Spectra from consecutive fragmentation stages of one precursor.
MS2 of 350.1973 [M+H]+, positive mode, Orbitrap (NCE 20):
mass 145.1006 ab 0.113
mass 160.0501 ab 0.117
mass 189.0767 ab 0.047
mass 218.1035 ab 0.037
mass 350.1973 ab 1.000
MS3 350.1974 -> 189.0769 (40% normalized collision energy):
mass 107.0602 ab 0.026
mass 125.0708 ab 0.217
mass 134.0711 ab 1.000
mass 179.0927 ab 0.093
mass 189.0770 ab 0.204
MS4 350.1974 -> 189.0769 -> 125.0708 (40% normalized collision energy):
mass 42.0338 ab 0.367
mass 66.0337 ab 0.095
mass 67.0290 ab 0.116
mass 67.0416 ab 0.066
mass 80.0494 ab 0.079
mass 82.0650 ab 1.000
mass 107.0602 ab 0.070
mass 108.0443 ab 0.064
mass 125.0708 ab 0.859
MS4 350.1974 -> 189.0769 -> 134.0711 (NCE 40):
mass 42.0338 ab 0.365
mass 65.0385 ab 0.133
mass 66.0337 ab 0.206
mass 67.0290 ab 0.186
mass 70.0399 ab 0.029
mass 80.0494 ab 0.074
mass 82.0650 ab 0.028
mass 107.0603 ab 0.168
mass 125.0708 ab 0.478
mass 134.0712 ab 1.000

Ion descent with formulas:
C20H24N5O+ -(C11H15N)-> C9H9N4O+ -(C2HNO)-> C7H8N3+
So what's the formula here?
C20H23N5O
Resolved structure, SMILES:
c12nc(C)cc(C)n1nc(CC(=O)N1CCCC1c1ccccc1C)n2
